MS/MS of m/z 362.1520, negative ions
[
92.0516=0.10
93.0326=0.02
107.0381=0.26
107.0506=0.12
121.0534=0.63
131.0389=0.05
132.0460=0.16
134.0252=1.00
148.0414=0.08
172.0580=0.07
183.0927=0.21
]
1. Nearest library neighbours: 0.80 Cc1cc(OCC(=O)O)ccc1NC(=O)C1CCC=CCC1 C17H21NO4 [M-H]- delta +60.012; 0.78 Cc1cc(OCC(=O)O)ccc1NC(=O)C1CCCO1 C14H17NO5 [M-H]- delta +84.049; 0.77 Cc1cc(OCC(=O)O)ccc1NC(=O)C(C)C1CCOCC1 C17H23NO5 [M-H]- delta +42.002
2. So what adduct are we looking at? [M-H]-
3. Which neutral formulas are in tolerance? C11H28ClFN5O3P (-2.6 ppm), C21H21N3O3 (+2.7 ppm), C15H23F2N3O5 (-3.6 ppm), C9H27FN7O3PS (-6.9 ppm); 68 CHNOPSFCl formulas within 10 ppm
4. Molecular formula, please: C21H21N3O3
5. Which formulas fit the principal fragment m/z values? 183.0927 C12H11N2-, 134.0252 C7H4NO2-, 132.0460 C8H6NO-, 121.0534 C7H7NO-, 107.0381 C6H5NO-
6. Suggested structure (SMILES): Cc1cc(NC(=O)C2CCOC2c2cnn(-c3ccccc3)c2)ccc1O
7. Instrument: Bruker timsTOF Pro 2
8. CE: 60 eV
9. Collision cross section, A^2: 204.7
